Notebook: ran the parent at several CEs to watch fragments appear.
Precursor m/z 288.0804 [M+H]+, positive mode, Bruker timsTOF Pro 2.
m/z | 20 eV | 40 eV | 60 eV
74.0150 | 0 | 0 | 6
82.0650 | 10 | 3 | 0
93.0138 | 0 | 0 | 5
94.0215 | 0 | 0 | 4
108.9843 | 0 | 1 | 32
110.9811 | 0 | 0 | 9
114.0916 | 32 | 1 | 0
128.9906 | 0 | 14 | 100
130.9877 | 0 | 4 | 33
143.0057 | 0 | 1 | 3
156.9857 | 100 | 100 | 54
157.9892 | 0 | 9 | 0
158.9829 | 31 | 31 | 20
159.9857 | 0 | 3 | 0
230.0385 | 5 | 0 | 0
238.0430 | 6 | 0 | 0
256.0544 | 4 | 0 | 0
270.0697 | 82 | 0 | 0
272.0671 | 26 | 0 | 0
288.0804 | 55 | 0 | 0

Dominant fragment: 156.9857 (C7H3ClFO+) at low energy, 128.9906 (C6H3ClF+) at high energy.
fragments: 270.0697 C13H14ClFNO2+; 156.9857 C7H3ClFO+; 128.9906 C6H3ClF+; 114.0916 C6H12NO+; 108.9843 C6H2Cl+; 82.0650 C5H8N+
formula: C13H15ClFNO3
smiles: COC1CC(CO)N(C(=O)c2ccc(Cl)cc2F)C1
name: [(2S,4S)-1-(4-chloro-2-fluorobenzoyl)-4-methoxypyrrolidin-2-yl]methanol
